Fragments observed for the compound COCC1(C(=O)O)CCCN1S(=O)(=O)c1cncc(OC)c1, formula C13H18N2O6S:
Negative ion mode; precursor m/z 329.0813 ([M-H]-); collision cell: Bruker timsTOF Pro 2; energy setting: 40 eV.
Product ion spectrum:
{108.0447, 100} | {172.0072, 48} |
{93.0211, 45} | {159.0923, 8} |
{187.0178, 4} | {173.0709, 3} |
{78.0340, 2}
Collision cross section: 166.6
